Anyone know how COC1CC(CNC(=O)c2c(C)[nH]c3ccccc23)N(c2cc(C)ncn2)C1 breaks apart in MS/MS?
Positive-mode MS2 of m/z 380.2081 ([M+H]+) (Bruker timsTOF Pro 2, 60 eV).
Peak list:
```
m/z=77.039 | rel_int=3 | id=C6H5+
m/z=94.053 | rel_int=4 | id=C5H6N2+
m/z=103.055 | rel_int=8
m/z=110.072 | rel_int=4 | id=C5H8N3+
m/z=122.072 | rel_int=5 | id=C6H8N3+
m/z=130.066 | rel_int=32 | id=C9H8N+
m/z=134.072 | rel_int=13 | id=C7H8N3+
m/z=148.088 | rel_int=3 | id=C8H10N3+
m/z=151.075 | rel_int=6
m/z=158.061 | rel_int=100 | id=C10H8NO+
m/z=174.103 | rel_int=11 | id=C10H12N3+
m/z=206.130 | rel_int=8 | id=C11H16N3O+
```
